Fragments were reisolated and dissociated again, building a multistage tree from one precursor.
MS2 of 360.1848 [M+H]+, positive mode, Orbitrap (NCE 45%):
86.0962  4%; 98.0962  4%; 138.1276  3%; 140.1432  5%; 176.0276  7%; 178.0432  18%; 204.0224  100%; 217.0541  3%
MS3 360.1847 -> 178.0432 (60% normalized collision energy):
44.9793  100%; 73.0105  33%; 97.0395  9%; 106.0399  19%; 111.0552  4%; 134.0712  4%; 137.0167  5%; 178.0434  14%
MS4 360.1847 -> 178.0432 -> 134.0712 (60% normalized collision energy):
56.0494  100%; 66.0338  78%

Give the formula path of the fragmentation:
C18H26N5OS+ -(C10H18N2O)-> C8H8N3S+ -(CS)-> C7H8N3+
- Top-ranked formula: C18H25N5OS
- Can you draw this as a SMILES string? Cc1nc(-c2ncccn2)sc1C(=O)NCC1CCCN(C(C)C)C1
